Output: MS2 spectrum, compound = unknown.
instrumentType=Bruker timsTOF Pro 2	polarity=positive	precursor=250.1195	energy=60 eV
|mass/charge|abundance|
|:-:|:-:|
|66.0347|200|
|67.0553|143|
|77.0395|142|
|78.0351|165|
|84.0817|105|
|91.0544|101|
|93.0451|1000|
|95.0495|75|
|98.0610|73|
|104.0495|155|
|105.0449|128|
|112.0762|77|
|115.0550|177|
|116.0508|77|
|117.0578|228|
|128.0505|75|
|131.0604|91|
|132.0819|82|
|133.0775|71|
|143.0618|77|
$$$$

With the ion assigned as [M+H]+, the free molecule has mass 250.1195 - 1.0073 = 249.1122.
10 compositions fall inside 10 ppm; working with C12H15N3O3 (+3.5 ppm; RDBE 7).
With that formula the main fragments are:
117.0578 C8H7N+, loss of C4H9N2O3
104.0495 C7H6N+, loss of C5H10N2O3
93.0451 C5H5N2+, loss of C7H11NO3
78.0351 C5H4N+, loss of C7H12N2O3
77.0395 C6H5+, loss of C6H11N3O3
67.0553 C5H7+, loss of C7H9N3O3
66.0347 C4H4N+, loss of C8H12N2O3
Answer: C12H15N3O3, CC1NC(=O)CCC1Nc1cccc(C(=O)O)n1
